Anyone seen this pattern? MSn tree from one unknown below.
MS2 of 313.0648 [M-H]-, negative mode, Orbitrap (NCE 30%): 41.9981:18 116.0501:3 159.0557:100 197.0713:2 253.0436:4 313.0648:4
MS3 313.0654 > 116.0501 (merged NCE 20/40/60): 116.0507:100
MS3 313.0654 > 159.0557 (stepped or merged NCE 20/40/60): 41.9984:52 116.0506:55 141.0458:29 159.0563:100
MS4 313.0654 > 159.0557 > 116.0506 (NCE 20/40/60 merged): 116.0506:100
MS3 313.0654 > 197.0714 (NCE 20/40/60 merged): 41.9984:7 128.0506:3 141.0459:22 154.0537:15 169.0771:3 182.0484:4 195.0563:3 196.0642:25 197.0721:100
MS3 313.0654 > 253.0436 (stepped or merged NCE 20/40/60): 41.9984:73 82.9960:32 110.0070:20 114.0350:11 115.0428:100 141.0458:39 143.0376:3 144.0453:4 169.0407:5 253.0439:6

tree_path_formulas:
C16H13N2O3S- -(C8H7NO3S)-> C8H6N-
C16H13N2O3S- -(C7H6O2S)-> C9H7N2O- -(CHNO)-> C8H6N-
C16H13N2O3S- -(C4H4O2S)-> C12H9N2O-
C16H13N2O3S- -(C2H4O2)-> C14H9N2OS-
{"formula": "C16H14N2O3S", "smiles": "O=C(O)CC(NC(=O)c1ccc2cc[nH]c2c1)c1cccs1", "name": "3-[(1H-indol-6-yl)formamido]-3-(thiophen-2-yl)propanoic acid"}
